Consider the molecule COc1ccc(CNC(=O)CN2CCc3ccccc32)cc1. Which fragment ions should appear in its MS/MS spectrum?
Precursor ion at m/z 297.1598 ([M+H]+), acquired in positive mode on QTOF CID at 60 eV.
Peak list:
S above 30% of base peak: [77.039	78.046	121.065]
M 5-30%: [91.054	105.070	106.041	115.055	117.058	130.066	132.081]
W below 5%: [103.054	131.072]
CCS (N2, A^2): 176.4
